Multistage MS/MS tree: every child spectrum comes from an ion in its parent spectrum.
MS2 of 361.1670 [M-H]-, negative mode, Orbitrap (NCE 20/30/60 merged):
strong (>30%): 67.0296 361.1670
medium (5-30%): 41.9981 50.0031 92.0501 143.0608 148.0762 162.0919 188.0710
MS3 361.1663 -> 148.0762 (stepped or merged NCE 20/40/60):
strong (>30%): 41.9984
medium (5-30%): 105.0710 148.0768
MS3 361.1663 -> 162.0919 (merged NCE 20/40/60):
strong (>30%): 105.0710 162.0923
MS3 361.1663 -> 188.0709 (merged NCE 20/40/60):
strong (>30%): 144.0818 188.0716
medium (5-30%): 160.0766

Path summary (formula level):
C21H21N4O2- -(C12H11N3O)-> C9H10NO-
C21H21N4O2- -(C11H9N3O)-> C10H12NO-
C21H21N4O2- -(C10H11N3)-> C11H10NO2-
1. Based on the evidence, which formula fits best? C21H22N4O2
2. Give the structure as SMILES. Cc1cc(C)cc(C(=O)NCC(=O)NCc2ccccc2-n2ccnc2)c1
